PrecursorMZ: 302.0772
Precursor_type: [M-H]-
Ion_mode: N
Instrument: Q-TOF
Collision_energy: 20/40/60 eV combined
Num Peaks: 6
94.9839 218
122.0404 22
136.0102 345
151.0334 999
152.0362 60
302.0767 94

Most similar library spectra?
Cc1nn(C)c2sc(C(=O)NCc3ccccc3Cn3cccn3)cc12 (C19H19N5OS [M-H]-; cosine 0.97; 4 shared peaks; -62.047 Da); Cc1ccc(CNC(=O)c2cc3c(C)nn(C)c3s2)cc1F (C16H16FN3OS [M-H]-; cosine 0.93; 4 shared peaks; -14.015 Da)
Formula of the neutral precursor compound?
C15H14FN3OS
To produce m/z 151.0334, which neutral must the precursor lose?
C8H6FNO
What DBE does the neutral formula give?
10
Detected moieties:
amide; benzene ring; thiophene; pyrazole; aryl fluoride
Proposed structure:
Cc1nn(C)c2sc(C(=O)NCc3ccc(F)cc3)cc12
Give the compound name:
N-[(4-fluorophenyl)methyl]-1,3-dimethyl-1H-thieno[2,3-c]pyrazole-5-carboxamide
